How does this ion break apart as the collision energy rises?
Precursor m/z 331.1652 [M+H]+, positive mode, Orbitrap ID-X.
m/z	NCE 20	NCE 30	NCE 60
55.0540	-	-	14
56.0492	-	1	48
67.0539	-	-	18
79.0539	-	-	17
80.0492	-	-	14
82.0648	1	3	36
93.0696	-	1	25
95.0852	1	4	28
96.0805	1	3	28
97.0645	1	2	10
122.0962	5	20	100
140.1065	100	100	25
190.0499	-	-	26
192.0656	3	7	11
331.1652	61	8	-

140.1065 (C8H14NO+) rules the low-energy spectrum, and 122.0962 (C8H12N+) rules the high-energy one.
Formula: C18H22N2O4. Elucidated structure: COC(=O)c1cc2cc(NC(=O)CCC3CCNCC3)ccc2o1.
